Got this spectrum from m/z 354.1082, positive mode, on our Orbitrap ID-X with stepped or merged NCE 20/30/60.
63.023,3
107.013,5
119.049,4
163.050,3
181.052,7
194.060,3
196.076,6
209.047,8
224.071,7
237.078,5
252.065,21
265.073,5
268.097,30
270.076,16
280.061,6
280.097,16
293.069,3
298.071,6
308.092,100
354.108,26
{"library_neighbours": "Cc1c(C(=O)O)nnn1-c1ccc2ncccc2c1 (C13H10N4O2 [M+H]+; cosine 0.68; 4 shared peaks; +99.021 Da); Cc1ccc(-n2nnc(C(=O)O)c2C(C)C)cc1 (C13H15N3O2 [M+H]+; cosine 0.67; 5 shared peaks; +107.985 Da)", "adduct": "[M+H]+", "neutral_mass": "353.1012", "formula": "C18H15N3O5", "rdbe": "13", "smiles": "COc1cccc(-c2c(C(=O)O)nnn2-c2ccc3c(c2)OCCO3)c1"}
